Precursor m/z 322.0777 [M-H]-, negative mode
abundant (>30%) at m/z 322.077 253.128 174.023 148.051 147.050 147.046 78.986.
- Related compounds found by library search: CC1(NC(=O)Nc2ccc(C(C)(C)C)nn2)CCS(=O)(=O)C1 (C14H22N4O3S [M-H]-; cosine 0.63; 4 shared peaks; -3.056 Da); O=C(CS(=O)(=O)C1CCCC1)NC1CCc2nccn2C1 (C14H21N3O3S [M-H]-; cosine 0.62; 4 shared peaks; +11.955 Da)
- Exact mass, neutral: 323.0861
- Candidate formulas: C14H20Cl2FNO2 (-1.7 ppm), C12H21NO5S2 (-3.5 ppm), C7H19ClFN5O4S (+6.0 ppm), C13H23ClNO2PS (-8.0 ppm), C13H9N9O2 (-9.1 ppm); 65 CHNOPSFCl formulas within 10 ppm
- Formula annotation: C12H21NO5S2
- Functional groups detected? amide; sulfone
- What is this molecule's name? N-(1,1-dioxo-1lambda6-thian-3-yl)-1-methanesulfonylcyclopentane-1-carboxamide
- SMILES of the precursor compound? CS(=O)(=O)C1(C(=O)NC2CCCS(=O)(=O)C2)CCCC1
- MS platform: Bruker timsTOF Pro 2
- CE: 20/40/60 eV combined
- CCS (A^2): 179.7
